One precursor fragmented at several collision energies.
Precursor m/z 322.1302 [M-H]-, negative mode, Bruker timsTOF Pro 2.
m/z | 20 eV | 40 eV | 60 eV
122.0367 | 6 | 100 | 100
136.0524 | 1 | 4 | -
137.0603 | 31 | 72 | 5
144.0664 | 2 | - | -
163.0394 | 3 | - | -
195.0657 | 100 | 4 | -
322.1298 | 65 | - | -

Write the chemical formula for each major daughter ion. 137.0603 C8H9O2-, 122.0367 C7H6O2-. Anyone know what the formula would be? C16H21NO6. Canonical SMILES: COc1cc(C)ccc1OCC(=O)N1CCOC(CC(=O)O)C1.
